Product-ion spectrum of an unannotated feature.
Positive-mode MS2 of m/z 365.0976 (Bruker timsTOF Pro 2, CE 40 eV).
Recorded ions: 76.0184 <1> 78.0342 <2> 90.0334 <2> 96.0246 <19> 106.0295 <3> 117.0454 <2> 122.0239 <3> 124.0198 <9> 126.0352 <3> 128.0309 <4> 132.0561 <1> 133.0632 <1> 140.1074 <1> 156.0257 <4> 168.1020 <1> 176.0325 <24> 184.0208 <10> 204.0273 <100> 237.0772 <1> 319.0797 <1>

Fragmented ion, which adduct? [M+H]+. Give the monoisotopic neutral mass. 364.0896. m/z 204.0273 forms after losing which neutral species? C7H7N5. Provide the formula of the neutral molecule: C15H11F3N6O2. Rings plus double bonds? 12. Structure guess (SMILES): O=C(Nc1cccc(-n2cnnn2)c1)c1cccnc1OCC(F)(F)F.
